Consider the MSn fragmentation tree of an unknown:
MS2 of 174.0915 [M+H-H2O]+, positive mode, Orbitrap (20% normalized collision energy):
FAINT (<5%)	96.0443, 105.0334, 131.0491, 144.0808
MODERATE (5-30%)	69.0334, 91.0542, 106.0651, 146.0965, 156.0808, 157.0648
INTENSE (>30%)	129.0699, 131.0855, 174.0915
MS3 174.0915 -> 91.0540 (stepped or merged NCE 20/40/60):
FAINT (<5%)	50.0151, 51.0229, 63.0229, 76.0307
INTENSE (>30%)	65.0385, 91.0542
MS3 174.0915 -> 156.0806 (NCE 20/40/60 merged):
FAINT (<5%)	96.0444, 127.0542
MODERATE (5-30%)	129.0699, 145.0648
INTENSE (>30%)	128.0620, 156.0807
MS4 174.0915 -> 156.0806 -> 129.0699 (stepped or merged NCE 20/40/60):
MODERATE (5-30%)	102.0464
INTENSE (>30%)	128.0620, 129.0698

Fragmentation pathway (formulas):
C11H12NO+ -(C4H5NO)-> C7H7+
C11H12NO+ -(H2O)-> C11H10N+ -(CHN)-> C10H9+
FORMULA	C11H13NO2
SMILES	O=C(O)C1CCNC1c1ccccc1
